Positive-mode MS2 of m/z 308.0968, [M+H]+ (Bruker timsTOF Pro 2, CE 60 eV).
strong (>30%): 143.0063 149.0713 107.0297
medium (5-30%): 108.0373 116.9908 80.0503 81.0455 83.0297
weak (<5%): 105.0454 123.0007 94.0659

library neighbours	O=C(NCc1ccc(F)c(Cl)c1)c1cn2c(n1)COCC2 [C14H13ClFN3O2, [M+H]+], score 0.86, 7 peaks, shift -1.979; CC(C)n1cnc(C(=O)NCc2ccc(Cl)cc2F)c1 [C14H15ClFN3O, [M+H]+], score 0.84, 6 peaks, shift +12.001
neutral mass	307.0888
formula	C15H15ClFN3O
fragments	149.0713 C8H9N2O+, 143.0063 C7H5ClF+, 108.0373 C7H5F+, 107.0297 C7H4F+
smiles	Cn1nc(C(=O)NCc2ccc(F)c(Cl)c2)cc1C1CC1
name	N-[(3-chloro-4-fluorophenyl)methyl]-5-cyclopropyl-1-methyl-1H-pyrazole-3-carboxamide
